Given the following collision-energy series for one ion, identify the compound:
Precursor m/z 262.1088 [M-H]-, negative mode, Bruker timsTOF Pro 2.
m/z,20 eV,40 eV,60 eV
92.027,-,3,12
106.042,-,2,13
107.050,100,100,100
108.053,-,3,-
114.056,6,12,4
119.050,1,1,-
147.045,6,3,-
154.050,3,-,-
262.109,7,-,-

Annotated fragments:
114.056 C5H8NO2-, 107.050 C7H7O-, 106.042 C7H6O-, 92.027 C6H4O-
Elemental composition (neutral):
C14H17NO4
Q: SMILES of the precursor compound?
Cc1cccc(OCC(=O)N2CCCC2C(=O)O)c1
